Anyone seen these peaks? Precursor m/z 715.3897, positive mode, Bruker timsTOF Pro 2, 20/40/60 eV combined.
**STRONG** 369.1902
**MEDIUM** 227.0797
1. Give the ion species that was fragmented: [2M+Na]+
2. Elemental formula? C18H26N4O3
3. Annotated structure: CNC(=O)c1cccc(CCNC(=O)N2CCN3CCOCC3C2)c1
4. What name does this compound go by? N-{2-[3-(methylcarbamoyl)phenyl]ethyl}-octahydropyrazino[2,1-c][1,4]oxazine-8-carboxamide
